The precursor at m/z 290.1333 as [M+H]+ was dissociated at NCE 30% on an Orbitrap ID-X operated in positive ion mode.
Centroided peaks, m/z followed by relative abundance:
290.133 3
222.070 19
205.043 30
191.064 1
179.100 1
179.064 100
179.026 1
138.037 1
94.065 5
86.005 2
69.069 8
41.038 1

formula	C15H19N3OS
rdbe	8
groups	amide, thiazole
smiles	Cc1cc(C(=O)NC2(C)CCC2)c(C)n1-c1nccs1
